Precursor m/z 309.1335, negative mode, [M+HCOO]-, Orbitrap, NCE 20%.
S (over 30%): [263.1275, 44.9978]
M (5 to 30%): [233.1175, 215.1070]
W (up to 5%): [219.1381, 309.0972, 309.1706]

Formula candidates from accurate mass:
C10H21ClN4O2 (0.0 ppm), C9H21N4O3P (+0.6 ppm), C8H17FN6O3 (+2.6 ppm), C15H20O4 (-3.3 ppm); 6 CHNOPSFCl formulas within 5 ppm
What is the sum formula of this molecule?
C15H20O4
Which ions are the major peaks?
263.1275 C15H19O4-; 233.1175 C14H17O3-; 219.1381 C14H19O2-; 215.1070 C14H15O2-
